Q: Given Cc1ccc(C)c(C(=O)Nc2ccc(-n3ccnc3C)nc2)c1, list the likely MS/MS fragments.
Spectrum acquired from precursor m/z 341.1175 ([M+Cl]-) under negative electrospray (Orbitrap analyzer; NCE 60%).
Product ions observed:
41.998 [0.274]; 81.045 [0.134]; 158.059 [0.124]; 173.083 [1.000]; 184.039 [0.099]; 199.062 [0.665]; 260.119 [0.080]; 305.141 [0.140]
